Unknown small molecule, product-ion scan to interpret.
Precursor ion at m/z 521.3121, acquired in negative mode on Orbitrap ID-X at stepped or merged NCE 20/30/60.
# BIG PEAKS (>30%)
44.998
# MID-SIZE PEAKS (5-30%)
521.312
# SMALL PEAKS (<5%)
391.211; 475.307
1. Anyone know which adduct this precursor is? [M+HCOO]-
2. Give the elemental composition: C28H44O6
3. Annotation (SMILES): C=C(CC(O)C(C)(O)C1CCC2(O)C3=CC(=O)C4CC(O)C(O)CC4(C)C3CCC12C)C(C)C
4. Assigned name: Ergosta-7,24(28)-dien-6-one, 2,3,14,20,22-pentahydroxy-, (2beta,3beta,5beta,22R)-
5. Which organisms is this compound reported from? Polyporus umbellatus
